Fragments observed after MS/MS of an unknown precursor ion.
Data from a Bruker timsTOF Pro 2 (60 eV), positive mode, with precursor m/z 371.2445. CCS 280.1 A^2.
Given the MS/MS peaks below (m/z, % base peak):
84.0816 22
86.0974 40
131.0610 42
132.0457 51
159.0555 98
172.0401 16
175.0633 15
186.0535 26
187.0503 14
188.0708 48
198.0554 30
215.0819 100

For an [M+H]+ ion, the uncharged species has mass 371.2445 - 1.0073 = 370.2372 Da.
We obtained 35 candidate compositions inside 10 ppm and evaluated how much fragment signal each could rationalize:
C14H30N10S -0.9 ppm, 75%
C21H30N4O2 +0.9 ppm, 100%
C16H31ClN8 +3.2 ppm, 87%
C14H27FN10O +5.1 ppm, 78%
Result: C21H30N4O2 explains the most MS/MS signal at +0.9 ppm, RDBE 9.
Here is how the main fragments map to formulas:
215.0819 C12H11N2O2+, loss of C9H20N2
198.0554 C12H8NO2+, loss of C9H23N3
186.0535 C11H8NO2+, loss of C10H23N3
159.0555 C9H7N2O+, loss of C12H24N2O
131.0610 C8H7N2+, loss of C13H24N2O2
86.0974 C5H12N+, loss of C16H19N3O2
84.0816 C5H10N+, loss of C16H21N3O2
Possible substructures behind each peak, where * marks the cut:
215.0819 *Cc1c[nH]nc1-c1ccc2c(c1)OCCO2
86.0974 *CN(CC)CC
84.0816 *CN(CC)CC
All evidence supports C21H30N4O2 with the connectivity CCN(CC)CC1CCN(Cc2c[nH]nc2-c2ccc3c(c2)OCCO3)C1.
